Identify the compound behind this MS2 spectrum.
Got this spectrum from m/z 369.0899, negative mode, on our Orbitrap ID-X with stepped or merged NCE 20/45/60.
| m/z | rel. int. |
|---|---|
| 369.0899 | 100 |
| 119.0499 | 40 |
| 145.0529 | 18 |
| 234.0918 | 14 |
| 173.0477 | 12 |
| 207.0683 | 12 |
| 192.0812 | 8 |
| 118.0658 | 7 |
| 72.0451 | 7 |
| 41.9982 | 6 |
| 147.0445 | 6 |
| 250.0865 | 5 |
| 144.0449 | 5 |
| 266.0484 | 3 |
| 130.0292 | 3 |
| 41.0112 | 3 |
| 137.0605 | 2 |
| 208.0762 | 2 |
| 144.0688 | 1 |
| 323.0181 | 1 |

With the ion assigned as [M-H]-, the free molecule has mass 369.0899 + 1.0073 = 370.0972.
formula_candidates=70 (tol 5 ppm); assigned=C19H18N2O4S; error=-4.2 ppm; rdbe=12
Fragments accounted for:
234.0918 C16H12NO-, loss of C3H5NO3S
192.0812 C14H10N-, loss of C5H7NO4S
145.0529 C9H7NO-, loss of C10H10NO3S
118.0658 C8H8N-, loss of C11H9NO4S
72.0451 C3H6NO-, loss of C16H11NO3S
Record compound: Parecoxib [C19H18N2O4S] CCC(=O)NS(=O)(=O)c1ccc(-c2c(-c3ccccc3)noc2C)cc1
Chemical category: Benzenoids > Benzene and substituted derivatives > Benzenesulfonamides
